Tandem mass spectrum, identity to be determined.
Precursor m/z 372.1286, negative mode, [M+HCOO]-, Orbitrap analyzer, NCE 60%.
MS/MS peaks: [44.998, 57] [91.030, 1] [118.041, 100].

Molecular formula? C14H16F3N5O. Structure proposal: O=C(NC1CCN(CC(F)(F)F)CC1)c1cnn2ccncc12. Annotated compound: N-[1-(2,2,2-trifluoroethyl)piperidin-4-yl]pyrazolo[1,5-a]pyrazine-3-carboxamide.
